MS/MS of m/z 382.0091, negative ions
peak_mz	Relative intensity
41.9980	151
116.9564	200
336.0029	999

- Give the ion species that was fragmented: [M+HCOO]-
- Neutral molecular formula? C14H12ClN3OS2
- Losses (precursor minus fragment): CH2O2 (formic acid from the adduct) to 336.0029
- Which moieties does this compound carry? amide, thiophene, pyrazole, aryl chloride
- Write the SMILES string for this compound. O=C(NCC(c1cccs1)n1cccn1)c1ccc(Cl)s1
- Instrument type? Orbitrap ID-X
- Which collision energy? 20% (normalized)
